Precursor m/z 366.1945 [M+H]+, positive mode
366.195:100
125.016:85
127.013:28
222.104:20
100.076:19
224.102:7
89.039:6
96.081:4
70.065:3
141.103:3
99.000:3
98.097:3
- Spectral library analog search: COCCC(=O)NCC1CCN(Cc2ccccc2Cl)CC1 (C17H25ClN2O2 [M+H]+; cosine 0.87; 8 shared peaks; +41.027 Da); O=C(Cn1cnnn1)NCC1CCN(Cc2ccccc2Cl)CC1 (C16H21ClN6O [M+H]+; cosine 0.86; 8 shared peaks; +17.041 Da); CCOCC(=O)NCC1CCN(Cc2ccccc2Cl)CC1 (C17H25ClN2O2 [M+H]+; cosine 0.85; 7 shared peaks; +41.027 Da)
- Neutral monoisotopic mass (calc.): 365.1870
- Based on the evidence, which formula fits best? C19H28ClN3O2
- Notable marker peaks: 125.016 = chlorobenzyl; 100.076 = methylene-morpholinium
- Translate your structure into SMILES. CN1CCOC(C(=O)NCC2CCN(Cc3ccccc3Cl)CC2)C1
- MS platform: Bruker timsTOF Pro 2
- Which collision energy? stepped 20/40/60 eV
- Collision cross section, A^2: 186.7
